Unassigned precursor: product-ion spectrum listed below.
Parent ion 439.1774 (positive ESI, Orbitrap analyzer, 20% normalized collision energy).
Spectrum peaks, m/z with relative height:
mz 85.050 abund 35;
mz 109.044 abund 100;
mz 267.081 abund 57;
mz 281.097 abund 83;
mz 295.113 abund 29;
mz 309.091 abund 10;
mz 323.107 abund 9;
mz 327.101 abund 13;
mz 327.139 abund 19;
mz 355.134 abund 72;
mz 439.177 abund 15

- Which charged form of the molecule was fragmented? [M+H]+
- Elemental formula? C23H23FN4O4
- Give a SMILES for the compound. CCOc1cc(C2C(C(=O)OC)=C(C)Nc3ncnn32)ccc1OCc1ccccc1F
